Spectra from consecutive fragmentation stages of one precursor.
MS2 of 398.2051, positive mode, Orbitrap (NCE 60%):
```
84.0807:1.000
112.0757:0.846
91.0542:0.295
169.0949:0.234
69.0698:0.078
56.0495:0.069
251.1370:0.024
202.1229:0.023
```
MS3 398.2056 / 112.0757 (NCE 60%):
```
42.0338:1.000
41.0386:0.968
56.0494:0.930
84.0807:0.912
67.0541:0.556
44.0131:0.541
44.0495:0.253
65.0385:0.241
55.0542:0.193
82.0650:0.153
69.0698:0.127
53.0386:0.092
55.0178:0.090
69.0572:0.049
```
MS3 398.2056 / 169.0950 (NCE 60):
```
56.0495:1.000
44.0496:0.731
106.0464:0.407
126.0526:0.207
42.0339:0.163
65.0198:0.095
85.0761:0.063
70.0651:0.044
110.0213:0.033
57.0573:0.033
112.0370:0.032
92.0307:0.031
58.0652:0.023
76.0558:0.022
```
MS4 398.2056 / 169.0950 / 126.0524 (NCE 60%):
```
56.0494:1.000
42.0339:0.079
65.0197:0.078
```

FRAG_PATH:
C20H27F3N3O2+, minus C14H17F3N2O gives C6H10NO+
C20H27F3N3O2+, minus C14H15NO2 gives C6H12F3N2+, minus C2H5N gives C4H7F3N+
In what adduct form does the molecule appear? [M+H]+
Which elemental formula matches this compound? C20H26F3N3O2
What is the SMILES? O=C(Cc1ccccc1)N1CCCC(C(=O)N2CCN(CC(F)(F)F)CC2)C1
